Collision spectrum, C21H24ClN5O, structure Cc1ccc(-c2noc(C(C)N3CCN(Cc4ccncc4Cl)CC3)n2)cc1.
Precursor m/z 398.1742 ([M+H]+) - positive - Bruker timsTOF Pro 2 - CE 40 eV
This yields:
above 30% of base peak:
181.0533 238.1112
5-30%:
84.0817 112.1000 126.0110
below 5%:
97.0767 169.0534 195.0692 203.1425 223.0879
